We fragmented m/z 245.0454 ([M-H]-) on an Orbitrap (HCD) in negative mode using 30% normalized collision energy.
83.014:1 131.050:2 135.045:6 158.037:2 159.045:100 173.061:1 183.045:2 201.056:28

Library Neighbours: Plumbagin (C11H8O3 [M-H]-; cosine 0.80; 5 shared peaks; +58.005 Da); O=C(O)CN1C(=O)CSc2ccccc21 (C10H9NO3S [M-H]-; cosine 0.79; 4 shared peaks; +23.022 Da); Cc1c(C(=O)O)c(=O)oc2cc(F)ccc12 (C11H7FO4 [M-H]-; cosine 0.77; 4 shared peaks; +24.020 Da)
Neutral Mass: 246.0528
Candidate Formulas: C13H10O5 (-0.6 ppm), C8H11ClN4O3 (+2.9 ppm), C7H11N4O4P (+3.6 ppm), C6H16ClN2O4P (-3.8 ppm), C14H14S2 (-4.1 ppm); 14 CHNOPSFCl formulas within 5 ppm
Formula: C13H10O5
Class: Phenols / Benzenediols
Np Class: Shikimates and Phenylpropanoids > Styrylpyrones
Name: hispidin
Smiles: O=c1cc(O)cc(C=Cc2ccc(O)c(O)c2)o1
Reported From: Inonotus hispidus, Phellinus linteus, Phaeolus schweinitzii and others
